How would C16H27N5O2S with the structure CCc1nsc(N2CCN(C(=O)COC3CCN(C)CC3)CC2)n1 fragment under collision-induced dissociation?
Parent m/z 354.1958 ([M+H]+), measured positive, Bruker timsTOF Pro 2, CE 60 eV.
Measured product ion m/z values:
69.070 3, 70.066 44, 82.066 6, 83.073 7, 96.081 11, 98.097 100, 156.059 2, 199.101 4
CCS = 182.4
